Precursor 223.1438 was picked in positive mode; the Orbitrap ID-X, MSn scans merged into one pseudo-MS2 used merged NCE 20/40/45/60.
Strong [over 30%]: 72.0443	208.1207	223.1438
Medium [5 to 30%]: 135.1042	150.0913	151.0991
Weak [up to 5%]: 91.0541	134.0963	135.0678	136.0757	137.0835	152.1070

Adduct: [M]+
Neutral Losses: CH3 (a methyl radical) to 208.1207
Formula: C12H19N2O2+
Name: Neostigmine
Smiles: CN(C)C(=O)Oc1cccc([N+](C)(C)C)c1
